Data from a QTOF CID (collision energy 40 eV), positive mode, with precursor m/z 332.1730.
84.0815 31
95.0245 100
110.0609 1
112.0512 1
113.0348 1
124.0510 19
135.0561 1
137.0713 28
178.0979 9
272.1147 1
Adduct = [M+H]+
Neutral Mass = 331.1644
Candidate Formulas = C16H21N5O3 (+3.9 ppm), C13H25N5O3S (-6.3 ppm), C13H27F2NO4S (+8.6 ppm); 36 CHNOPSFCl formulas within 10 ppm
Formula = C16H21N5O3
Precursor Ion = C16H22N5O3+
Groups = carboxylic acid; amide; piperidine; pyrazole
Smiles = CCCn1nccc1C(=O)N1CCC(n2cc(C(=O)O)cn2)CC1
